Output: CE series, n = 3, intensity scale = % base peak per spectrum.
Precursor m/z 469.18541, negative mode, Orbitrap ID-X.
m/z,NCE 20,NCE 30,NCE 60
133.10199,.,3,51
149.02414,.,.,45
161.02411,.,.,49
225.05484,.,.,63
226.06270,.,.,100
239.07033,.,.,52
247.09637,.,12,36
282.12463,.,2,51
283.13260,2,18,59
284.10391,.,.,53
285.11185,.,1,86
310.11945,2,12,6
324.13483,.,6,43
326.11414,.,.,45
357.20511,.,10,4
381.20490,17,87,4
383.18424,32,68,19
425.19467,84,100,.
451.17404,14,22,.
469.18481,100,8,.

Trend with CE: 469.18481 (C26H29O8-) dominant early, 226.06270 (C14H10O3-) dominant late.
What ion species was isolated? [M-H]-. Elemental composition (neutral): C26H30O8. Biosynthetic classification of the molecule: Polyketides; Aromatic polyketides. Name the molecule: Physodic acid. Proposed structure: CCCCCC(=O)Cc1cc(O)cc2c1C(=O)Oc1cc(O)c(C(=O)O)c(CCCCC)c1O2.
